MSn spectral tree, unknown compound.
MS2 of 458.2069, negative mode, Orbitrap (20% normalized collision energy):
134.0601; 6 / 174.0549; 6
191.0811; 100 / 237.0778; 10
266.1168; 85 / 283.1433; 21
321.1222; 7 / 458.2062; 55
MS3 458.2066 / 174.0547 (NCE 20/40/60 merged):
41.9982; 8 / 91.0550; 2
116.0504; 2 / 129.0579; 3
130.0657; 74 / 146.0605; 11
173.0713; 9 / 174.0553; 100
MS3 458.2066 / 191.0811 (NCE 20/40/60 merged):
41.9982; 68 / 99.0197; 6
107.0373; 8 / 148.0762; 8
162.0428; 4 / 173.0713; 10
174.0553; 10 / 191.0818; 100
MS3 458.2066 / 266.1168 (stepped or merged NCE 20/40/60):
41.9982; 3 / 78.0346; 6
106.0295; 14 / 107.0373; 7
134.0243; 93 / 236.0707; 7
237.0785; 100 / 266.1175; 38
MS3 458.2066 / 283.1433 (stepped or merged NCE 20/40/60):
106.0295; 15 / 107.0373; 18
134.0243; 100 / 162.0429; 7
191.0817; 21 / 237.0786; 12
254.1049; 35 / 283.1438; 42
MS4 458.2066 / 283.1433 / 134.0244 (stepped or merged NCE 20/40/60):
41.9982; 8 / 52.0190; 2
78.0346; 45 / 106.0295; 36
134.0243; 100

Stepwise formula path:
C27H28N3O4-, minus C17H20N2O2 gives C10H8NO2-
C27H28N3O4-, minus C10H12N2O2 gives C17H16NO2-
C27H28N3O4-, minus C10H9NO2 gives C17H19N2O2-, minus C10H15N gives C7H4NO2-
How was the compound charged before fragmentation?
[M-H]-
Deduce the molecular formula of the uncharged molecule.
C27H29N3O4
What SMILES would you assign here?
CCOc1ccc(NC(=O)C(Cc2ccccc2)NC(=O)CNC(=O)c2ccc(C)cc2)cc1
